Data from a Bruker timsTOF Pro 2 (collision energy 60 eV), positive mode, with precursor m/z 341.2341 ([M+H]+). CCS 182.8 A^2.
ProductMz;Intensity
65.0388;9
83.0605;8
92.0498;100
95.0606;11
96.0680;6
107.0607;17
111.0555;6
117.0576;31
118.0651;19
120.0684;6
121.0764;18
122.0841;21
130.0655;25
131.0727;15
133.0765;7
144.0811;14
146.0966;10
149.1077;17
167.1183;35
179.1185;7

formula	C20H28N4O
groups	secondary amine; pyridine; imidazole
smiles	Cn1ccnc1C1OCCCC1CNC(c1cccnc1)C1CCC1
name	[cyclobutyl(pyridin-3-yl)methyl]({[(2R,3S)-2-(1-methyl-1H-imidazol-2-yl)oxan-3-yl]methyl})amine
